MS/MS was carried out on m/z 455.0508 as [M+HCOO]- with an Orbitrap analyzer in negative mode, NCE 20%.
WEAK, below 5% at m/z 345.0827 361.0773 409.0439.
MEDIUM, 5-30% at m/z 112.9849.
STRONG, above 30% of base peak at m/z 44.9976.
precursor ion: C19H20ClN2O5S2-
formula: C18H19ClN2O3S2
rdbe: 10
groups: lactam, sulfone, tertiary amine, benzene ring, piperazine, thiophene, aryl chloride
smiles: O=C1CN(CCc2cccs2)C2CS(=O)(=O)CC2N1c1ccc(Cl)cc1
